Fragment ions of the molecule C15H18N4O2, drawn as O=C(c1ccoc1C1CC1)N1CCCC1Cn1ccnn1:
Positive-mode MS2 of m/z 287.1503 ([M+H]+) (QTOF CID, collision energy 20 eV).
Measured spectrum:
+++ (> 30 %): m/z 135.0449	218.1181
++ (5–30 %): m/z 107.0500
CCS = 167.0
